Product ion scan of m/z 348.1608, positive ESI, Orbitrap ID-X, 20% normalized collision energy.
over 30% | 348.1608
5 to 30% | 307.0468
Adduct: [M+Na]+
Neutral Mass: 325.1712
Formula: C17H27NO3S
